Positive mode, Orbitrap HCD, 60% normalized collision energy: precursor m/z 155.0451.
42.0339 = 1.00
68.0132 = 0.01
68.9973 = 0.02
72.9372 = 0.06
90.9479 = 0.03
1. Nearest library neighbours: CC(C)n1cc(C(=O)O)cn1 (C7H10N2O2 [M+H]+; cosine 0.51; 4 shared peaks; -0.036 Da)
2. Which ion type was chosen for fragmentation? [M+H]+
3. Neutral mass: 154.0378
4. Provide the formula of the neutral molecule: C6H6N2O3
5. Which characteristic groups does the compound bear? carboxylic acid; pyrimidine
6. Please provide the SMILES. n1cn(C)c(=O)cc1C(=O)O
